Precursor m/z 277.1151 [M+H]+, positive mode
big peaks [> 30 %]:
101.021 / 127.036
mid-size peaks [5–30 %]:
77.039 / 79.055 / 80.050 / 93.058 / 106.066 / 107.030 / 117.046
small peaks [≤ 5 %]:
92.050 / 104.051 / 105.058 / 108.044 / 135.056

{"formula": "C15H14F2N2O", "fragments": "135.056 C7H7N2O+; 127.036 C7H5F2+; 106.066 C7H8N+; 92.050 C6H6N+; 80.050 C5H6N+", "smiles": "O=C(NCc1cc(F)cc(F)c1)c1[nH]ccc1C1CC1", "instrument": "Bruker timsTOF Pro 2", "collision_energy": "60 eV", "ccs": "161.3"}
